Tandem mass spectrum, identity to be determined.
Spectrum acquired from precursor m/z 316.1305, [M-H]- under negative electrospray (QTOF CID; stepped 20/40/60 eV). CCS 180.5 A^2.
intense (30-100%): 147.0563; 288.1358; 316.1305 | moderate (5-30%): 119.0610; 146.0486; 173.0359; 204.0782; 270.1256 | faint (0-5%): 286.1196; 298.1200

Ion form [M-H]-; neutral M computed as 316.1305 + 1.0073 = 317.1378.
Searched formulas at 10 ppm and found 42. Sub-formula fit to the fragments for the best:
C16H19N3O4 +0.7 ppm, 95%
C9H19N9O2S -1.5 ppm, 85%
C13H20FN3O5 -2.9 ppm, 77%
Top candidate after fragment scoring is C16H19N3O4 at +0.7 ppm with RDBE 9.
Formulas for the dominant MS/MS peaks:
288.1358 C15H18N3O3-, loss of carbon monoxide (CO)
270.1256 C15H16N3O2-, loss of CH2O2
204.0782 C10H10N3O2-, loss of C6H8O2
173.0359 C9H5N2O2-, loss of C7H13NO2
147.0563 C8H7N2O-, loss of C8H11NO3
146.0486 C8H6N2O-, loss of C8H12NO3
119.0610 C7H7N2-, loss of C9H11NO4
Proposed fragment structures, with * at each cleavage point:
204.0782 *N(*)CC(=O)Nc1ccc2c(c1)CC(=O)N2
173.0359 *C(=O)Nc1ccc2c(c1)CC(=O)N2
147.0563 *Nc1ccc2c(c1)CC(=O)N2
146.0486 *Nc1ccc2c(c1)CC(=O)N2
Output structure O=C(CN1CCCCC(O)C1=O)Nc1ccc2c(c1)CC(=O)N2, formula C16H19N3O4.
